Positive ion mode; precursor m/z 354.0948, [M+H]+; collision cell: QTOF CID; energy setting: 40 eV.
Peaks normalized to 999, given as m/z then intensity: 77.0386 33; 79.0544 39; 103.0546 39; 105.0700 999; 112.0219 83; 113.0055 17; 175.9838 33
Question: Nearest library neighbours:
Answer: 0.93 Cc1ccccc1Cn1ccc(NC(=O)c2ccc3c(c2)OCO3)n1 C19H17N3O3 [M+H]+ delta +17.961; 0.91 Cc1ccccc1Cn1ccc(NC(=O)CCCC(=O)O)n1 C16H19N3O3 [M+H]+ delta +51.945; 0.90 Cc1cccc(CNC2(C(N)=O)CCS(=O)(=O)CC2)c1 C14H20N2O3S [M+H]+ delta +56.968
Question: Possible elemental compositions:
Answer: C13H19ClF2N3O2P (+1.1 ppm), C15H19N3O3S2 (+2.1 ppm), C10H17FN5O6P (-7.2 ppm), C11H15N9OS2 (+9.7 ppm); 100 CHNOPSFCl formulas within 10 ppm
Question: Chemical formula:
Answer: C15H19N3O3S2
Question: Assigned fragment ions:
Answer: 112.0219 C5H6NS+; 105.0700 C8H9+; 79.0544 C6H7+
Question: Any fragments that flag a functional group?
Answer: 77.0386 = phenyl
Question: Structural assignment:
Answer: Cc1ccc(CN(C)C(=O)NCc2ccc(S(N)(=O)=O)s2)cc1
